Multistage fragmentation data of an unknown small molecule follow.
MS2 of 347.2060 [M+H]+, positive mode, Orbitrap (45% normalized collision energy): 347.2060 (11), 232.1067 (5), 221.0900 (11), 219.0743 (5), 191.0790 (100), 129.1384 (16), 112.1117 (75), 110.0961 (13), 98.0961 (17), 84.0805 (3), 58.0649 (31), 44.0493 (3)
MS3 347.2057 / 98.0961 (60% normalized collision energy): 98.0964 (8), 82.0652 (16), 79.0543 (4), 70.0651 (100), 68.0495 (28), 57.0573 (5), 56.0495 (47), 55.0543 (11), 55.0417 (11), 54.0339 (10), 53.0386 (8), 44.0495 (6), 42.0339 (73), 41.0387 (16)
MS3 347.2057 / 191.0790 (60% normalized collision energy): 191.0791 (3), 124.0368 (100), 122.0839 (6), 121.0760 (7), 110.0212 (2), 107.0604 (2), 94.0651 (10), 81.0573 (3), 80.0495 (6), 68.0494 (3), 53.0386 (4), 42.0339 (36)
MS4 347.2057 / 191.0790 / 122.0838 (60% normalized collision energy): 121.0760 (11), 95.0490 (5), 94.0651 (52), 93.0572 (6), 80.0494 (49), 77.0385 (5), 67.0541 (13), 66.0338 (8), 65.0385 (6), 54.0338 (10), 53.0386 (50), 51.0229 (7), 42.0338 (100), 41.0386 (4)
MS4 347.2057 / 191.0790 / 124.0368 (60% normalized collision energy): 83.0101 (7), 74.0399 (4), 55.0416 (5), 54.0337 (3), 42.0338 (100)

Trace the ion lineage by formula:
C16H26F3N4O+, minus C10H14F3N3O gives C6H12N+
C16H26F3N4O+, minus C8H16N2O gives C8H10F3N2+, minus CF3 gives C7H10N2+
What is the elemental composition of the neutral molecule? C16H25F3N4O
Molecular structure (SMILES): Cc1nn(CC(F)(F)F)c(C)c1CC(=O)NCC1CCCN(C)C1
